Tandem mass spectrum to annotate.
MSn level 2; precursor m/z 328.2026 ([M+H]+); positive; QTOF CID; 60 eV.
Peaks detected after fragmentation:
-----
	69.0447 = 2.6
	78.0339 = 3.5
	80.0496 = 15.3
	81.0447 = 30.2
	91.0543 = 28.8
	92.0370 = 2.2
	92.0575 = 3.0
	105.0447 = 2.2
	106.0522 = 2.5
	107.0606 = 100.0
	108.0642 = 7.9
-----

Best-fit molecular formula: C19H25N3O2. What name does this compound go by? 1-[(1-ethenyl-1H-pyrazol-4-yl)methyl]-4-[(2-methoxyphenyl)methoxy]piperidine. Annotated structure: C(c1cnn(C=C)c1)N1CCC(OCc2ccccc2OC)CC1.
